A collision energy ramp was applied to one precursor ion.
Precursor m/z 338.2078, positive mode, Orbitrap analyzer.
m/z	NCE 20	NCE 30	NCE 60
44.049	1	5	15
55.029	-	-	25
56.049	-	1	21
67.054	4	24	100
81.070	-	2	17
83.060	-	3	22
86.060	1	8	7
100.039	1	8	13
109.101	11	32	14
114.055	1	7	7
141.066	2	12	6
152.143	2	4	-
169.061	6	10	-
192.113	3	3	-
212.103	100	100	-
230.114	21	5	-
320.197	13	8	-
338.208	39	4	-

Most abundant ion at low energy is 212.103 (C9H14N3O3+); at high energy it is 67.054 (C5H7+).
- Determine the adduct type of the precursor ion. [M+H]+
- Proposed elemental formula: C17H27N3O4
- Propose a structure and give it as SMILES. CCc1noc(COCC(=O)N2CCOC3(CCCCCC3)C2)n1
